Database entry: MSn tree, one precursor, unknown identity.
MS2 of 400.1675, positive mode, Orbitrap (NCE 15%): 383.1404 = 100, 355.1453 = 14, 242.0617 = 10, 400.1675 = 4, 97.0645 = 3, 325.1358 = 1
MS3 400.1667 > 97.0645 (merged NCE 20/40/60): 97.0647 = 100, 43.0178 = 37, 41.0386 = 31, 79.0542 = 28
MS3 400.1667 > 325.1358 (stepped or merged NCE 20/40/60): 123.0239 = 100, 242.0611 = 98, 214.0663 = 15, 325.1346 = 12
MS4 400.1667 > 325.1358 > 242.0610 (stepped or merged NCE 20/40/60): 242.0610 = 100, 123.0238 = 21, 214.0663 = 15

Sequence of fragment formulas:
C21H23FN3O4+ -(C15H14FN3O3)-> C6H9O+
C21H23FN3O4+ -(C2H5NO2)-> C19H18FN2O2+ -(C5H9N)-> C14H9FNO2+
Question: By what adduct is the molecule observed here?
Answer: [M+H]+
Question: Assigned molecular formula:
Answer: C21H22FN3O4
Question: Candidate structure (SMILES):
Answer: NC(=O)C1(CNC(=O)c2cccc(NC(=O)c3ccc(F)cc3)c2)CCOCC1
